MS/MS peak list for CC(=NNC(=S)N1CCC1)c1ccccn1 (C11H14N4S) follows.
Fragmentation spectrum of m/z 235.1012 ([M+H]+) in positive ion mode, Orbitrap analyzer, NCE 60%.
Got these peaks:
79.0414/100(C5H5N+) 95.0364/28 71.9900/20(C2H2NS+) 55.0415/8(C3H5N+) 58.0650/8(C3H8N+) 54.0337/7(C3H4N+) 100.0214/6(C4H6NS+) 96.0442/6
